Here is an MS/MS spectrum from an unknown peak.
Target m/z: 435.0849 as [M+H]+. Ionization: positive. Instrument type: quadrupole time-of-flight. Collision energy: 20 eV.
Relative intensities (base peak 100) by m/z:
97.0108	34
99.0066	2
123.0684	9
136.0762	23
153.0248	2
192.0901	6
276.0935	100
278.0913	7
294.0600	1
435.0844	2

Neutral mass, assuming [M+H]+: 435.0849 - 1.0073 = 434.0776 Da.
formula_candidates=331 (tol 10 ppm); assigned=C20H19FN2O4S2; error=+1.4 ppm; rdbe=12
Fragment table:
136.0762 C8H10NO+, loss of C12H10FNO3S2
97.0108 C5H5S+, loss of C15H15FN2O4S
Each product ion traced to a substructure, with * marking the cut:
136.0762 *CN(*)c1ccccc1OC
97.0108 *Cc1cccs1
Everything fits N(Cc1cccs1)C(=O)CN(c1ccccc1OC)S(=O)(=O)c1ccc(F)cc1, a C20H19FN2O4S2 molecule.
